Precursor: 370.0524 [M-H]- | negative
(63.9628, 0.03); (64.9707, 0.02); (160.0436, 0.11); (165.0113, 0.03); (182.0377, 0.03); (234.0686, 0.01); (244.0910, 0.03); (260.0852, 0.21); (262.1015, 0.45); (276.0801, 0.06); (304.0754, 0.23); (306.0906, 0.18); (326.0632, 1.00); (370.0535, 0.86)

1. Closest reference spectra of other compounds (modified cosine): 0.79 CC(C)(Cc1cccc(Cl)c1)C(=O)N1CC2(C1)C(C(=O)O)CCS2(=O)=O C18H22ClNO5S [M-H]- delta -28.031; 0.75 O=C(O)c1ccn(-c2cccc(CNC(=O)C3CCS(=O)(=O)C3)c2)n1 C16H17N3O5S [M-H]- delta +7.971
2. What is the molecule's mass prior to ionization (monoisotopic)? 371.0594
3. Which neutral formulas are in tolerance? C16H18ClNO5S (+0.7 ppm), C14H15Cl2F4N3 (+4.7 ppm), C22H13NO3S (-5.2 ppm), C11H15F6NO4S (-7.9 ppm), C10H18Cl2F3N3O4 (-8.0 ppm); 150 CHNOPSFCl formulas within 10 ppm
4. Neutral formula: C16H18ClNO5S
5. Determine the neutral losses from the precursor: CO2 (carbon dioxide) to 326.0632
6. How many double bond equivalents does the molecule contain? 8
7. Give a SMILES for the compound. O=C(O)C1CCS(=O)(=O)C12CN(C(=O)CCc1ccccc1Cl)C2
8. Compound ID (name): 2-[3-(2-chlorophenyl)propanoyl]-5,5-dioxo-5lambda6-thia-2-azaspiro[3.4]octane-8-carboxylic acid
9. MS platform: Bruker timsTOF Pro 2
10. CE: stepped 20/40/60 eV
11. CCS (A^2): 180.0
